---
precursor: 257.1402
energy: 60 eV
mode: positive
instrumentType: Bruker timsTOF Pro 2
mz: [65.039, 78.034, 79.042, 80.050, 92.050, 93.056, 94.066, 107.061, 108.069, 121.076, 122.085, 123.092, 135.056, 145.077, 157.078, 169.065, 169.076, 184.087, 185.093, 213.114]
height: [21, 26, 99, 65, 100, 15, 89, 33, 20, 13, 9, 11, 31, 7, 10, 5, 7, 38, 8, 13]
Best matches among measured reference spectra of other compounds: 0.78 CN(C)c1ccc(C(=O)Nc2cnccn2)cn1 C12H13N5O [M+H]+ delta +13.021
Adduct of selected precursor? [M+H]+
Formula: C14H16N4O
Q: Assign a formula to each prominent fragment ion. 184.087 C11H10N3+, 94.066 C6H8N+, 92.050 C6H6N+, 80.050 C5H6N+, 79.042 C5H5N+
Assigned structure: Cc1ccc(NC(=O)c2ccnc(N(C)C)c2)nc1
